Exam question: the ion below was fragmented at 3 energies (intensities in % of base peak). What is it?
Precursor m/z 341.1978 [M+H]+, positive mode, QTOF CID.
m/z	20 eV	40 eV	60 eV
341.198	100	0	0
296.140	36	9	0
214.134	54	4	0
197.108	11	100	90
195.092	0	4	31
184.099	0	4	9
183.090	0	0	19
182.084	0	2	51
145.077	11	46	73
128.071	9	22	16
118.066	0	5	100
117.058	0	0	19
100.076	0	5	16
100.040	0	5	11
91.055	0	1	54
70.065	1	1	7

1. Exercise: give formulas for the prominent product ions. 296.140 C17H18N3O2+, 214.134 C13H16N3+, 197.108 C13H13N2+, 195.092 C13H11N2+, 182.084 C12H10N2+, 145.077 C9H9N2+, 128.071 C6H10NO2+, 100.076 C5H10NO+
2. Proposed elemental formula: C19H24N4O2
3. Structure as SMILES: CCNC(=O)CCC(=O)N1CCCC1c1nc(-c2ccccc2)c[nH]1
